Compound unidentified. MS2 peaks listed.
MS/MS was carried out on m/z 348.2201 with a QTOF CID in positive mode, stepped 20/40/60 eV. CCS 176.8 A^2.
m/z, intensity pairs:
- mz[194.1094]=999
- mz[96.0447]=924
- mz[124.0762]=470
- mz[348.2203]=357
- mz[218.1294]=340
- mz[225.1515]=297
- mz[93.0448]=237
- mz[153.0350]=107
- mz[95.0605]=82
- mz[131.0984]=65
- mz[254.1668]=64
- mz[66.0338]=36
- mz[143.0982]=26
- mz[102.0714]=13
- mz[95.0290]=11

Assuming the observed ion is [M+H]+, M is 348.2201 - 1.0073 = 347.2128 Da.
We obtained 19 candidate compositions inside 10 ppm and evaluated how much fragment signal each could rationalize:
C15H27F2N5O2 -1.3 ppm, 61%
C18H26FN5O +2.0 ppm, 97%
C16H31FN3O2P -2.8 ppm, 60%
C13H29N7O2S +7.1 ppm, 83%
C15H30FN5OS -7.7 ppm, 60%
In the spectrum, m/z 131.0984 is attributed to C6H12FN2+ from C18H26FN5O, which C13H29N7O2S cannot reproduce.
best_formula=C18H26FN5O ppm_error=+2.0 rdbe=8
Can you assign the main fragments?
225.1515 C11H18FN4+, loss of C7H9NO
218.1294 C12H16N3O+, loss of C6H11FN2
194.1094 C10H13FN3+, loss of C8H14N2O
124.0762 C7H10NO+, loss of C11H17FN4
96.0447 C5H6NO+, loss of C13H21FN4
95.0605 C5H7N2+, loss of C13H20FN3O
93.0448 C5H5N2+, loss of C13H22FN3O
Formula C18H26FN5O - structure C(c1cncnc1)N1CC(F)CC1CN(C)Cc1c(CC)noc1C.
